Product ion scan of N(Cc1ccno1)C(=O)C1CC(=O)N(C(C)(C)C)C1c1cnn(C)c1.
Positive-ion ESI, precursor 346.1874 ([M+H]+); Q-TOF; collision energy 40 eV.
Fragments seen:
110.0722 (41, C5H8N3+), 119.0613 (27, C7H7N2+), 121.0771 (44, C7H9N2+), 147.0561 (40, C8H7N2O+), 164.0827 (100, C8H10N3O+), 192.0775 (52, C9H10N3O2+), 245.1041 (20, C12H13N4O2+)
CCS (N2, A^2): 178.6
